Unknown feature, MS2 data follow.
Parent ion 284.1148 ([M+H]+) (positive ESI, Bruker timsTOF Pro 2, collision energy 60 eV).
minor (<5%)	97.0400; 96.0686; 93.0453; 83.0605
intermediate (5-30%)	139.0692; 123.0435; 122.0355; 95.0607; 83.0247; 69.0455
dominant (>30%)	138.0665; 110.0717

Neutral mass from [M+H]+: 284.1148 - 1.0073 = 283.1075 Da.
With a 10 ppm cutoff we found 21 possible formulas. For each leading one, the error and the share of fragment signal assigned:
C11H14FN5O3 -1.9 ppm, 100%
C14H13N5O2 +2.1 ppm, 97%
C12H18N3O3P -3.7 ppm, 97%
C13H18ClN3O2 -4.3 ppm, 97%
C11H17N5O2S -9.8 ppm, 97%
Coverage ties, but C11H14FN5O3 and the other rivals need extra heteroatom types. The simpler C14H13N5O2 is right (+2.1 ppm; RDBE 11).
Proposed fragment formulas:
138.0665 C6H8N3O+, loss of C8H6N2O
122.0355 C5H4N3O+, loss of C9H10N2O
110.0717 C5H8N3+, loss of C9H6N2O2
83.0247 C3H3N2O+, loss of C11H11N3O
69.0455 C3H5N2+, loss of C11H9N3O2
For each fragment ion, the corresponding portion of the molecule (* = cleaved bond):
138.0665 *C(=O)Nc1cc(C)nn1C
110.0717 *Nc1cc(C)nn1C
Result: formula C14H13N5O2, SMILES Cc1cc(NC(=O)c2cc(-c3cccnc3)on2)n(C)n1
